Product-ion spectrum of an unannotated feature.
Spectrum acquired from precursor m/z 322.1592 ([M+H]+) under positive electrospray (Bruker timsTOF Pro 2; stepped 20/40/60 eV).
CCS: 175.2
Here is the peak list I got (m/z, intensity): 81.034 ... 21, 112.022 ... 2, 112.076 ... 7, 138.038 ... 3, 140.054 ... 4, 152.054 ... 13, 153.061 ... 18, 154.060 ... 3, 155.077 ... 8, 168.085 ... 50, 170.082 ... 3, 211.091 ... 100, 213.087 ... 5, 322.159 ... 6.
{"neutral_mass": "321.1511", "precursor_ion": "C16H24N3O2S+", "fragments": "211.091 C10H15N2OS+; 168.085 C9H14NS+; 81.034 C5H5O+", "formula": "C16H23N3O2S", "rdbe": "7", "groups": "urea, furan, thiazole", "smiles": "CN(Cc1ccco1)C(=O)NCCc1nc(C(C)(C)C)cs1"}
